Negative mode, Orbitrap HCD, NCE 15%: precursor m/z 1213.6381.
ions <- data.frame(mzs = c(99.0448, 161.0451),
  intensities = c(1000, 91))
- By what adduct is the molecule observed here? [M+HCOO]-
- What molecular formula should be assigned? C60H96O22
- Precursor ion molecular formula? C61H97O24-
- Determine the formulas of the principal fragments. 161.0451 C6H9O5-; 99.0448 C5H7O2-
- npclassifier: Terpenoids > Steroids
- Structural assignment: C1C=C2CC(OC3CC(OC)C(OC4CC(OC)C(OC5CC(OC)C(OC6CC(OC)C(OC7OC(CO)C(O)C(O)C7O)C(C)O6)C(C)O5)C(C)O4)C(C)O3)CCC2(C)C2CC(OC(=O)C(C)=CC)C3(C)C(C(C)=O)CCC3(O)C12
- Title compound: Hoodigoside I
